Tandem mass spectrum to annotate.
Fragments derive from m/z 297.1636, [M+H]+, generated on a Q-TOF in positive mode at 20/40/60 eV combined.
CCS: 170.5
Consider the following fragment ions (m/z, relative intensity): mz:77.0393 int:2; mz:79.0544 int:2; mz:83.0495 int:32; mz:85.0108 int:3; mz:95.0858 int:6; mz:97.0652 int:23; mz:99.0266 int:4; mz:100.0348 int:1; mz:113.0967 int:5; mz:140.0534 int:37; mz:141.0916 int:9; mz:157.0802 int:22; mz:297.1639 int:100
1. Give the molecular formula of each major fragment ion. 157.0802 C7H13N2S+, 141.0916 C8H13O2+, 140.0534 C7H10NS+, 113.0967 C7H13O+, 97.0652 C6H9O+, 95.0858 C7H11+, 83.0495 C5H7O+
2. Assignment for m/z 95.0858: C7H11+
3. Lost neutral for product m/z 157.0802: C8H12O2
4. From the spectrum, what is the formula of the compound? C15H24N2O2S
5. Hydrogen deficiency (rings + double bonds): 5
6. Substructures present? amide; thiazole
7. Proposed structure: CC(C)c1csc(CNC(=O)C(C)C2CCOCC2)n1
